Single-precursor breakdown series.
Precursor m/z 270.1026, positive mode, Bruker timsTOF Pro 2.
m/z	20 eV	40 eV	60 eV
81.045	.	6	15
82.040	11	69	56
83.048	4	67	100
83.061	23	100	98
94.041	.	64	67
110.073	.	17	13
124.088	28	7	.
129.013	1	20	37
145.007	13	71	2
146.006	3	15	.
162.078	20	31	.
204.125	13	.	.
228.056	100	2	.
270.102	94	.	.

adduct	[M+H]+
fragments	228.056 C7H10N5O2S+, 145.007 C4H5N2O2S+, 129.013 C4H5N2OS+, 124.088 C6H10N3+, 110.073 C5H8N3+, 83.061 C4H7N2+, 82.040 C3H4N3+, 81.045 C4H5N2+
formula	C10H15N5O2S
smiles	CC(C)n1ccc(NS(=O)(=O)c2cnn(C)c2)n1
